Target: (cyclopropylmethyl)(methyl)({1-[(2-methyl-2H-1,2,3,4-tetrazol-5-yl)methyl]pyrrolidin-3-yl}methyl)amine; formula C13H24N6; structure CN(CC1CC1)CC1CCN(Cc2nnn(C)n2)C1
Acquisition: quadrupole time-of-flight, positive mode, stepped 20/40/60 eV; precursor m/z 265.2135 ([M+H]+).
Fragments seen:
m/z	相対強度	帰属
84.0815	0.20	C5H10N+
96.0815	0.05	C6H10N+
98.0970	0.87	C6H12N+
138.1282	0.08	C9H16N+
152.1189	0.05
169.1705	0.07	C10H21N2+
180.1250	0.27	C8H14N5+
265.2143	1.00	C13H25N6+
